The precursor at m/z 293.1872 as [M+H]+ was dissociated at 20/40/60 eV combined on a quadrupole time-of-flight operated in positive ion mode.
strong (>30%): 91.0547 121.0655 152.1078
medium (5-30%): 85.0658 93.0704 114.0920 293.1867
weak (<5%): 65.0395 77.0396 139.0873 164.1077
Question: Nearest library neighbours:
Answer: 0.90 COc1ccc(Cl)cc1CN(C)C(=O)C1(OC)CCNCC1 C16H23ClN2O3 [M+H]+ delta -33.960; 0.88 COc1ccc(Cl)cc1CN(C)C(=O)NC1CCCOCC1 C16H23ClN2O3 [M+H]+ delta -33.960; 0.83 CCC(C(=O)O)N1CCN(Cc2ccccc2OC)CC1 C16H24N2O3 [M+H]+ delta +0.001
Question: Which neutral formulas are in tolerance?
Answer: C14H29O4P (-1.4 ppm), C15H29ClO3 (-2.0 ppm), C16H24N2O3 (+4.2 ppm), C13H28N2O3S (-7.3 ppm); 14 CHNOPSFCl formulas within 10 ppm
Question: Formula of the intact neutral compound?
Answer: C16H24N2O3
Question: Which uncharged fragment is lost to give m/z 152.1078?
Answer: C7H11NO2
Question: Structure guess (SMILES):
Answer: COc1ccccc1CN(C)C(=O)C1(OC)CCNCC1
